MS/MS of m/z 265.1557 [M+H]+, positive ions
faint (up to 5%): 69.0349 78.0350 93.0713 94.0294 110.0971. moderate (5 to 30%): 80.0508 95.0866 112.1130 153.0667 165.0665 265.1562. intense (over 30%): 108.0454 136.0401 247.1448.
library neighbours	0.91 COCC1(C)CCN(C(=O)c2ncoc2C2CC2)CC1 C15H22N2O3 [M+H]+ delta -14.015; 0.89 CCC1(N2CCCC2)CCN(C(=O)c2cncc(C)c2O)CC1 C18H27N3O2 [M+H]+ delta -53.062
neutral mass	264.1474
formula	C14H20N2O3
fragments	247.1448 C14H19N2O2+, 136.0401 C7H6NO2+, 108.0454 C6H6NO+
groups	amide; alcohol; pyrrolidine
smiles	C1CC1c1ocnc1C(=O)N1CCCC1(CC)CO
name	[1-(5-cyclopropyl-1,3-oxazole-4-carbonyl)-2-ethylpyrrolidin-2-yl]methanol
instrument	Bruker timsTOF Pro 2
collision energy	stepped 20/40/60 eV
